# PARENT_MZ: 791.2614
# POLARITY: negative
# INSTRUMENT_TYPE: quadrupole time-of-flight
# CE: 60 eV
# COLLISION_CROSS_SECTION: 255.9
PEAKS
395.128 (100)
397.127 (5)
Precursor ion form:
[2M-H]-
Identify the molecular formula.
C21H21ClN4O2
RDBE:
13
